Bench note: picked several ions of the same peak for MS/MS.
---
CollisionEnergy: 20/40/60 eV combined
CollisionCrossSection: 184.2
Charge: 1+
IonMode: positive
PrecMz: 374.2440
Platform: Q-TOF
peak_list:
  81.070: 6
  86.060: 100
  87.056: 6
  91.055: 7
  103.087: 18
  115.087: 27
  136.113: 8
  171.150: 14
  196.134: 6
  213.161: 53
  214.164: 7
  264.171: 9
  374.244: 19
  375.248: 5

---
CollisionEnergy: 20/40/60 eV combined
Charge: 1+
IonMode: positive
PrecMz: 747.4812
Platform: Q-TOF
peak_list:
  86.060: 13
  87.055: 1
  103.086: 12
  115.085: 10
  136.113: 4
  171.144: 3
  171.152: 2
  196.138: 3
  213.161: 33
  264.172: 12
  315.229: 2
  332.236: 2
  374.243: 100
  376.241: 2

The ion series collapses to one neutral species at 373.2367 from 374.2440 as [M+H]+, 373.2370 from 747.4812 as [2M+H]+.
formula: C21H31N3O3
fragments: from the [2M+H]+ precursor, 374.243 C21H32N3O3+; 264.172 C14H22N3O2+; 213.161 C11H21N2O2+; 115.085 C5H11N2O+; 86.060 C4H8NO+
smiles: CC(=O)N1CCN(C(=O)NCCCc2ccccc2)CCC12CCOCC2
